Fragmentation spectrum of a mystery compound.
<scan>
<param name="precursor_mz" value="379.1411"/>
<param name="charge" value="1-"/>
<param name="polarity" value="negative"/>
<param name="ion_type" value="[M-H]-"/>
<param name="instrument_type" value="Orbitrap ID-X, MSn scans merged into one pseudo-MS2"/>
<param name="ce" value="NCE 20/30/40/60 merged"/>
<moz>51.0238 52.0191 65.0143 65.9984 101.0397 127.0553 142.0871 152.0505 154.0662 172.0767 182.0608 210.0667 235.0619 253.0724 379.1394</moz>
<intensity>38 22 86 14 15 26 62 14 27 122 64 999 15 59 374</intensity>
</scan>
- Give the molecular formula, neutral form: C20H20N4O4
- Top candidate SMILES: O=C(NC1CCCCC1C(=O)O)c1c[nH]n2c(=O)cc(-c3ccccc3)nc12
